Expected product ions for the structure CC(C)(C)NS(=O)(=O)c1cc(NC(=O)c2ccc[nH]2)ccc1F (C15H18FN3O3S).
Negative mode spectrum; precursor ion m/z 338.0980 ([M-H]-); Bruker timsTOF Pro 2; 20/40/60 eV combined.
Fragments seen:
(338.0983 1000)(C15H17FN3O3S-) (245.0774 399)(C10H14FN2O2S-) (109.0339 160) (271.0561 92)(C11H12FN2O3S-) (136.0443 90)(C4H10NO2S-) (172.9959 59)(C6H4FNO2S-) (165.0835 33) (295.0920 31) (66.0356 26) (201.0474 25)(C11H6FN2O-) (89.0276 24)(C6H3N-) (189.0138 23)(C6H6FN2O2S-) (202.0543 20)
CCS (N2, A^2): 179.4
